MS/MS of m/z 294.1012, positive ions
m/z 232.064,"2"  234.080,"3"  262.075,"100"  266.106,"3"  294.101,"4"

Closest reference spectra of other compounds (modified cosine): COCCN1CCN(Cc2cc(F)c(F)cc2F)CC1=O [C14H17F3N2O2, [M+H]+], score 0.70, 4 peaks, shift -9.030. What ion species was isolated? [M+H]+. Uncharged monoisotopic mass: 293.0931. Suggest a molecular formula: C14H16ClN3O2. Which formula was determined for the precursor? C14H17ClN3O2+. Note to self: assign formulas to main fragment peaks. 266.106 C13H17ClN3O+; 262.075 C13H13ClN3O+. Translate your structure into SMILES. COCCN1CCN(c2cc(Cl)ccc2C#N)CC1=O. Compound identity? 4-chloro-2-[4-(2-methoxyethyl)-3-oxopiperazin-1-yl]benzonitrile. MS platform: Bruker timsTOF Pro 2. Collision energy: 20 eV. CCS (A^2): 163.9.
